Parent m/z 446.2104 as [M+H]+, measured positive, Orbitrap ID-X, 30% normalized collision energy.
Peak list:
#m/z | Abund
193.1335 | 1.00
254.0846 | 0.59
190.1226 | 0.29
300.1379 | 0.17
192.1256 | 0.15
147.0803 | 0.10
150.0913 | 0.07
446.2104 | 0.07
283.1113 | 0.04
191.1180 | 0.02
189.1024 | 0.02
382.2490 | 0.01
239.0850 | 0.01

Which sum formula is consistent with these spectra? C23H31N3O4S. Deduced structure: COc1ccccc1N1CCN(S(=O)(=O)CCNC(=O)CCCc2ccccc2)CC1.
